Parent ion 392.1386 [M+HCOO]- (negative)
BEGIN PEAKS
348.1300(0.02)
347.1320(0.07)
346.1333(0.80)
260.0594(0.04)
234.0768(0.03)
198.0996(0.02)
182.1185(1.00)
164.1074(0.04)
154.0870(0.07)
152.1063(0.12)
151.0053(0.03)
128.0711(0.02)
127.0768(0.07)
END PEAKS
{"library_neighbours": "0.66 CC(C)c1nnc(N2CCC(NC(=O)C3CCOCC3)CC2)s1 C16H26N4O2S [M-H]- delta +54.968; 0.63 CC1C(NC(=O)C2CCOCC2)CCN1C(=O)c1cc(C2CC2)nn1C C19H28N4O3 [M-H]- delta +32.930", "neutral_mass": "347.1401", "formula": "C18H22ClN3O2", "smiles": "N#Cc1ccc(N2CCC(NC(=O)C3CCOCC3)CC2)cc1Cl", "name": "N-[1-(3-chloro-4-cyanophenyl)piperidin-4-yl]oxane-4-carboxamide", "instrument": "Bruker timsTOF Pro 2", "collision_energy": "40 eV", "ccs": "198.6"}
